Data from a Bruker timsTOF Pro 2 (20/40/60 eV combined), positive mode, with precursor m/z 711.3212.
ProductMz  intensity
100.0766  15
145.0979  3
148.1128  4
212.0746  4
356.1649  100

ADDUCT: [2M+H]+
FORMULA: C16H25N3O4S
PRECURSOR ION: C32H51N6O8S2+
FRAGMENTS: 212.0746 C10H14NO2S+; 145.0979 C6H13N2O2+; 100.0766 C5H10NO+
SMILES: CC(NC(=O)CN1CCOCC1)c1ccc(S(=O)(=O)N(C)C)cc1
